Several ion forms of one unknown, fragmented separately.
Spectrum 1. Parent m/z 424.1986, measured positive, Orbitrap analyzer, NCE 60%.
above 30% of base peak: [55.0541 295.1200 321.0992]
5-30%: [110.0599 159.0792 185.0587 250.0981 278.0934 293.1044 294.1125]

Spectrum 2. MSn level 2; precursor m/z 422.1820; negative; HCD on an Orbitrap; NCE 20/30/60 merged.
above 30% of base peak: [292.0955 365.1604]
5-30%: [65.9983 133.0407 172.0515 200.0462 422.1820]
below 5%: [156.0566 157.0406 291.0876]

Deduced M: 423.1913 from 424.1986 as [M+H]+; 423.1893 from 422.1820 as [M-H]-.
Give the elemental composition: C22H25N5O4. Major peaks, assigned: from the [M+H]+ precursor, 321.0992 C17H13N4O3+; 295.1200 C16H15N4O2+; 278.0934 C16H12N3O2+; 110.0599 C6H8NO+; 55.0541 C4H7+. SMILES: CNC(=O)Nc1cc(Oc2cncc(C)c2)c(-c2ccc(OCC(C)(C)O)nc2)cn1.
